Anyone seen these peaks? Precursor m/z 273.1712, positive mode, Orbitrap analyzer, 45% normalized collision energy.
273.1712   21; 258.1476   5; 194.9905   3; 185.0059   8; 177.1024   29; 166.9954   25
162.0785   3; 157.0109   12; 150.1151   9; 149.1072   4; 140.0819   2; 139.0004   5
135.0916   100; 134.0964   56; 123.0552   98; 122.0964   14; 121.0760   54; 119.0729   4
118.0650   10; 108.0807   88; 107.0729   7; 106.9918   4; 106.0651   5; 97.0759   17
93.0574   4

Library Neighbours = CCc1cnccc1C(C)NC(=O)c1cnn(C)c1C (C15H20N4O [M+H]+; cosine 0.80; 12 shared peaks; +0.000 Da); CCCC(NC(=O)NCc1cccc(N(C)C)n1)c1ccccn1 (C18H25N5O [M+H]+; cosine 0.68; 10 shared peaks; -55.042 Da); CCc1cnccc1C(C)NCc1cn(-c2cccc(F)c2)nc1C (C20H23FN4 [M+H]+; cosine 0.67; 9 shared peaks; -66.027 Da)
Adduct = [M+H]+
Formula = C15H20N4O
Fragments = 135.0916 C8H11N2+; 123.0552 C6H7N2O+; 108.0807 C7H10N+
Smiles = CCc1cnccc1C(C)NC(=O)c1cc(C)nn1C
